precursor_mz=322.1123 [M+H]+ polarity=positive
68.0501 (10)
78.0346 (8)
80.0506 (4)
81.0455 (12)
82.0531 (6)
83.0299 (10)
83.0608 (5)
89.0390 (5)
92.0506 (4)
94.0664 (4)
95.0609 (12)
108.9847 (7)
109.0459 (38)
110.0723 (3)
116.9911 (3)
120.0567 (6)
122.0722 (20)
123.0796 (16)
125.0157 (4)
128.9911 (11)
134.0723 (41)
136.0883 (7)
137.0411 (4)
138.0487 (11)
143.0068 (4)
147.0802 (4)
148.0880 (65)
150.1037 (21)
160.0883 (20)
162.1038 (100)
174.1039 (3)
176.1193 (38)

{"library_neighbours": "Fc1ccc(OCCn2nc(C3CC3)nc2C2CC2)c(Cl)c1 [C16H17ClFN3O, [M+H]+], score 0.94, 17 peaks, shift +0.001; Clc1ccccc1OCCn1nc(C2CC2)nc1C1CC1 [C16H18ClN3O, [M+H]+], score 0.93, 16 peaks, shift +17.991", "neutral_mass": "321.1044", "candidate_formulas": "C16H17ClFN3O (+1.9 ppm), C14H16FN5OS (-2.9 ppm), C9H19F3N3O4P (-4.7 ppm), C13H23NO4S2 (-5.7 ppm); 50 CHNOPSFCl formulas within 10 ppm", "formula": "C16H17ClFN3O", "fragments": "137.0411 C8H6FO+; 128.9911 C6H3ClF+; 125.0157 C7H6Cl+; 109.0459 C7H6F+; 83.0299 C5H4F+", "diagnostic_ions": "125.0157 = chlorobenzyl, 109.0459 = fluorobenzyl", "smiles": "Fc1cc(OCCn2nc(C3CC3)nc2C2CC2)ccc1Cl", "instrument": "Bruker timsTOF Pro 2", "collision_energy": "60 eV", "ccs": "174.8"}
